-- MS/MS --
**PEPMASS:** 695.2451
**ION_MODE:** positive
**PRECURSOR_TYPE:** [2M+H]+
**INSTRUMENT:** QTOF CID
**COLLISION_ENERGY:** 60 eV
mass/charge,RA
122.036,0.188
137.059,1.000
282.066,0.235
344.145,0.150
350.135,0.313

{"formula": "C18H21NO4S", "fragments": "137.059 C8H9O2+, 122.036 C7H6O2+", "smiles": "COc1ccc(SC(C)C(=O)NCc2ccc(O)c(OC)c2)cc1", "name": "N-[(4-hydroxy-3-methoxyphenyl)methyl]-2-[(4-methoxyphenyl)sulfanyl]propanamide"}
